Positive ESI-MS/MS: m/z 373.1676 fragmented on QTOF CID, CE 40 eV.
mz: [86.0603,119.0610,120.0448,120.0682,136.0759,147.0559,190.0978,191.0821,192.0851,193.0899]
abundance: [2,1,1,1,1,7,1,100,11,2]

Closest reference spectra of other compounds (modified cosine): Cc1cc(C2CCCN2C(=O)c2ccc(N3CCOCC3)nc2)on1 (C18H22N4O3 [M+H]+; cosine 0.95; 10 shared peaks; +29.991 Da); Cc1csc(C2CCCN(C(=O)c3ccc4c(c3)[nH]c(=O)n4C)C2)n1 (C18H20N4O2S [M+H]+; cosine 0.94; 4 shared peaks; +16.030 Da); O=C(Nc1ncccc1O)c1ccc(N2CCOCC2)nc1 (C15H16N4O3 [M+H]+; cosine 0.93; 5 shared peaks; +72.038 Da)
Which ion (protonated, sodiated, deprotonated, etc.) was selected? [M+H]+
Exact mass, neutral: 372.1598
Elemental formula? C19H21FN4O3
Deduced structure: CN(CC(=O)Nc1cccc(F)c1)C(=O)c1ccc(N2CCOCC2)nc1
